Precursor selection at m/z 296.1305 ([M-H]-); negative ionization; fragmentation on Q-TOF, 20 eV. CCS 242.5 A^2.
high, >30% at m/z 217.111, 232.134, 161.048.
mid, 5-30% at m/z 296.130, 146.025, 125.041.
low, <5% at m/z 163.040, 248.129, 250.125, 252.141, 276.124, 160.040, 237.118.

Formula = C15H20FNO4
Groups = carboxylic acid; amide; methoxy; benzene ring; aryl fluoride
Smiles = C(=O)(c1ccc(OC)cc1F)N(CC(=O)O)CC(C)(C)C
